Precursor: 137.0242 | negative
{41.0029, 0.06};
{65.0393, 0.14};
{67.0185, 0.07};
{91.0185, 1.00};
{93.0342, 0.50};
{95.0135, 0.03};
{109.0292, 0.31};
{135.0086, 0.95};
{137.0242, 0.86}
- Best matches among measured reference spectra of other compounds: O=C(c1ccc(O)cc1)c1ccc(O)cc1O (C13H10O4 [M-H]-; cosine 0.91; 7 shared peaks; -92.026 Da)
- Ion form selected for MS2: [M-H]-
- Based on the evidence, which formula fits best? C7H6O3
- Label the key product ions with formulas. 109.0292 C6H5O2-, 93.0342 C6H5O-, 91.0185 C6H3O-, 65.0393 C5H5-
- Neutral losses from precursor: CO (carbon monoxide) to 109.0292
- Predicted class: Organooxygen compounds / Carbonyl compounds
- To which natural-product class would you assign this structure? Shikimates and Phenylpropanoids > Phenolic acids (C6-C1) > Simple phenolic acids
- Which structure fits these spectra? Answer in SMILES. c1c(O)ccc(C=O)c1O
- What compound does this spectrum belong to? 2,4-DIHYDROXYBENZALDEHYDE
- Instrument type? Orbitrap ID-X
- Which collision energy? NCE 30
